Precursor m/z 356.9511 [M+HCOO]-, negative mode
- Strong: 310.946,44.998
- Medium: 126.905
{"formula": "C8H10ClIN2O", "neutral_losses": "CH2O2 (formic acid from the adduct) to 310.946", "rdbe": "4", "smiles": "Ic1cc(NC(C)CO)ncc1Cl", "instrument": "Orbitrap ID-X", "collision_energy": "20% (normalized)"}
